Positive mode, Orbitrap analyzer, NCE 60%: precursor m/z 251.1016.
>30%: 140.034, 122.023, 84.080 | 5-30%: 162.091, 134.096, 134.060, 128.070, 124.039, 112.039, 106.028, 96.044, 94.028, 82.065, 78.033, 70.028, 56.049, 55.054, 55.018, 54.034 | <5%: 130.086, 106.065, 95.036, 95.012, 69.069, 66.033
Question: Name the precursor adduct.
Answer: [M+H]+
Question: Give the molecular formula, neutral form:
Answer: C12H14N2O4
Question: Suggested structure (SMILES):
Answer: O=C(O)C1CCCCN1C(=O)c1ccc(=O)[nH]c1
